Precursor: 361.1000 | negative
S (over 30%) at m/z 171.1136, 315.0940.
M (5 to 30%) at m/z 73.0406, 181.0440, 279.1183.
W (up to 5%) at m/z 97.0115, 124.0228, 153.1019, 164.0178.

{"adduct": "[M+HCOO]-", "candidate_formulas": "C14H21ClN2O2S (+1.8 ppm), C10H14F2N8S (-3.9 ppm), C14H18ClFN2O3 (+8.9 ppm); 62 CHNOPSFCl formulas within 10 ppm", "formula": "C14H21ClN2O2S", "fragments": "315.0940 C14H20ClN2O2S-, 181.0440 C8H9N2OS-, 171.1136 C8H15N2O2-", "smiles": "CC(C)(C)CC(=O)NCC(=O)NCCc1ccc(Cl)s1", "instrument": "Bruker timsTOF Pro 2", "collision_energy": "20/40/60 eV combined", "ccs": "186.8"}
